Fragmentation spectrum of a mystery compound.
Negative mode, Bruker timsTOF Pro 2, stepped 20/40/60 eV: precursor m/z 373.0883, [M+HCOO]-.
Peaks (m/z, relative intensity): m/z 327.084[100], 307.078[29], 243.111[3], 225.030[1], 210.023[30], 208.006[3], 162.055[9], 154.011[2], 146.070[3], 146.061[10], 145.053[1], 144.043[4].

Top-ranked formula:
C14H17FN2O4S
Annotated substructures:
lactam, alcohol, sulfonamide, benzene ring, pyrrolidine
Structure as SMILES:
c1(S(=O)(=O)N2CC(F)CC2CO)ccc2c(c1)C(=O)NCC2
